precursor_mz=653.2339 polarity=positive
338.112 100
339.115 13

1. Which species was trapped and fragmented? [2M+Na]+
2. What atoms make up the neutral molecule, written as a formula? C16H17N3O4
3. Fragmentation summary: 338.112 C16H17N3NaO4+
4. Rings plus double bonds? 10
5. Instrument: Bruker timsTOF Pro 2
6. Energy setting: 40 eV
7. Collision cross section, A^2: 279.0
